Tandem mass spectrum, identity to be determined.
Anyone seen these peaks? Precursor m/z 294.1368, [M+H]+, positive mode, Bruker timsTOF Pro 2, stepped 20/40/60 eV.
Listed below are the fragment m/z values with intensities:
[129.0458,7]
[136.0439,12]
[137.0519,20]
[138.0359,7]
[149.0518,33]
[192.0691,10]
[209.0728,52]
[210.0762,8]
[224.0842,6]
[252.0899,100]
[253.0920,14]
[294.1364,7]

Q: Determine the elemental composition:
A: C13H16FN5O2
Q: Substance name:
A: N-{3-fluoro-4-[1-(propan-2-yl)-1H-1,2,3,4-tetrazol-5-yl]phenyl}-2-methoxyacetamide
Q: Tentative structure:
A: COCC(=O)Nc1ccc(-c2nnnn2C(C)C)c(F)c1
